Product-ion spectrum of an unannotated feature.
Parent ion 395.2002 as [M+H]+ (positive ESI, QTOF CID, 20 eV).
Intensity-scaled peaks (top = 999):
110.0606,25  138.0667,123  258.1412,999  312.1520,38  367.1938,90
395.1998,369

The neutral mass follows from [M+H]+ as 395.2002 - 1.0073 = 394.1929 Da.
Q: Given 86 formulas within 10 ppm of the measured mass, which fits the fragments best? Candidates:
C18H24F2N6O2 +0.1 ppm, 100%
C12H26N8O7 +1.2 ppm, 100%
C23H27ClN4 +1.3 ppm, 100%
C21H26N6S -2.6 ppm, 100%
C21H23FN6O +3.0 ppm, 100%
Same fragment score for C21H23FN6O and C12H26N8O7; reported formula C21H23FN6O (error +3.0 ppm, RDBE 13).
Can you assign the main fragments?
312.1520 C18H19FN3O+, loss of C3H5N3
258.1412 C15H17FN3+, loss of C6H7N3O
138.0667 C6H8N3O+, loss of C15H16FN3
Assign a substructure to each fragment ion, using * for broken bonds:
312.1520 *CCC(=O)N1CCC(c2nccc(-c3ccc(F)cc3)n2)CC1
258.1412 *N1CCC(c2nccc(-c3ccc(F)cc3)n2)CC1
138.0667 *C(=O)CCCc1c[nH]nn1
Answer: 1-{4-[4-(4-fluorophenyl)pyrimidin-2-yl]piperidin-1-yl}-4-(1H-1,2,3-triazol-4-yl)butan-1-one; C21H23FN6O; C(CC(=O)N1CCC(c2nccc(-c3ccc(F)cc3)n2)CC1)Cc1c[nH]nn1
